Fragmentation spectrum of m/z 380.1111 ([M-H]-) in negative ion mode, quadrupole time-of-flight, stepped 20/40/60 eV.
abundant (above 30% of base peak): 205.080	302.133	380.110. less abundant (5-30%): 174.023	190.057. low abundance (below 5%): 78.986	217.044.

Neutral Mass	381.1181
Precursor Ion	C17H22N3O3S2-
Fragments	302.133 C16H20N3OS-; 217.044 C11H9N2OS-; 205.080 C11H13N2S-; 174.023 C6H8NO3S-
Formula	C17H23N3O3S2
Rdbe	8
Groups	amide; sulfonamide; benzene ring; pyrrolidine; thiazole
Smiles	CC(C)(C)c1nc2ccc(NC(=O)C3CCCN3S(C)(=O)=O)cc2s1
Name	N-(2-tert-butyl-1,3-benzothiazol-6-yl)-1-methanesulfonylpyrrolidine-2-carboxamide
